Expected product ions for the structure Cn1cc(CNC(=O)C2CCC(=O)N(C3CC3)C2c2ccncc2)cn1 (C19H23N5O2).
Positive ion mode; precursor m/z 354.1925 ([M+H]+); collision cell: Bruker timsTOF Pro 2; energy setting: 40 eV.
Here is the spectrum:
|| MZ || int || ion ||
|| 95.0611 || 100 || C5H7N2+ ||
|| 147.0926 || 24 || C9H11N2+ ||
|| 160.0764 || 16 || C10H10NO+ ||
|| 215.1185 || 7 || C13H15N2O+ ||
|| 120.0817 || 6 || C8H10N+ ||
|| 132.0814 || 5 || C9H10N+ ||
|| 130.0665 || 3 || C9H8N+ ||
CCS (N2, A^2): 185.8
